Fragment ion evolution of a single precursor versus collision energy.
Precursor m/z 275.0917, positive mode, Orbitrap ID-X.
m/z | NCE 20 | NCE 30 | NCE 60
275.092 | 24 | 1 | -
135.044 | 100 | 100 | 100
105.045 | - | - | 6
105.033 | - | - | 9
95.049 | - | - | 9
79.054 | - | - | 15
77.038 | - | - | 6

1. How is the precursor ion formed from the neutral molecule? [M+H]+
2. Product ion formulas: 135.044 C8H7O2+; 79.054 C6H7+
3. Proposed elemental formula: C15H14O5
4. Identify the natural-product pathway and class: Shikimates and Phenylpropanoids; Styrylpyrones; Kavalactones and derivatives
5. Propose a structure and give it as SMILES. COc1cc(CCc2ccc3c(c2)OCO3)oc(=O)c1
6. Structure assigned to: 6-[2-(1,3-benzodioxol-5-yl)ethyl]-4-methoxypyran-2-one
7. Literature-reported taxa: Polygala sellowiana, Polygala sabulosa, Piper sanctum, Piper auritum
